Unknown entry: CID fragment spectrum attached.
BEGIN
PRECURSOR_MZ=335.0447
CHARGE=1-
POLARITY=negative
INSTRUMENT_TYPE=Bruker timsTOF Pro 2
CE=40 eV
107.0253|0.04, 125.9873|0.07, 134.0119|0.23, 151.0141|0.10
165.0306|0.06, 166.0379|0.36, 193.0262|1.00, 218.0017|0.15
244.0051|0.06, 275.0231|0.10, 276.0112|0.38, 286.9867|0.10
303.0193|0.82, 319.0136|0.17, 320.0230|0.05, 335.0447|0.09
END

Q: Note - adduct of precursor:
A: [M-H]-
Q: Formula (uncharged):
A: C15H13ClN2O5
Q: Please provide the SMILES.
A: COC(=O)c1c[nH]c(=O)c(NC(=O)c2ccc(Cl)c(OC)c2)c1
